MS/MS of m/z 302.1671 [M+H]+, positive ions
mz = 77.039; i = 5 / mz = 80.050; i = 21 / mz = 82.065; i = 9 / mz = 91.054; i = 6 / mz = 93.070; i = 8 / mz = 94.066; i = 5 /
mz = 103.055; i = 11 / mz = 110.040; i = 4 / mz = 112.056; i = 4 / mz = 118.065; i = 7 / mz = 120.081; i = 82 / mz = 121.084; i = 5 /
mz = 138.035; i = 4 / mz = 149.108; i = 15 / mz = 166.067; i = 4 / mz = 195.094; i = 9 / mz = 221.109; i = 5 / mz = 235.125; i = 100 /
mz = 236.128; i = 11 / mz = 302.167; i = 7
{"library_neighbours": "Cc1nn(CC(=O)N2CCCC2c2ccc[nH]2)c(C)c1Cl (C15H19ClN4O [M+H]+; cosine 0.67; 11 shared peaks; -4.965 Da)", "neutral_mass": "301.1590", "formula": "C17H20FN3O", "diagnostic_ions": "77.039 = phenyl", "smiles": "O=C(CCN1CCCC1c1ccc[nH]1)Nc1ccccc1F", "instrument": "Bruker timsTOF Pro 2", "collision_energy": "20/40/60 eV combined", "ccs": "170.8"}
